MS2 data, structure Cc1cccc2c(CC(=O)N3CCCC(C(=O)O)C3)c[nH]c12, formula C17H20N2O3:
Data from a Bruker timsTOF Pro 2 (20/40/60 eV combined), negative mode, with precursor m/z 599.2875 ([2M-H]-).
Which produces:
128.072/45% C6H10NO2-
170.061/8% C11H8NO-
255.150/5% C16H19N2O-
299.141/100% C17H19N2O3-
599.286/6%
CCS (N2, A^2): 234.3
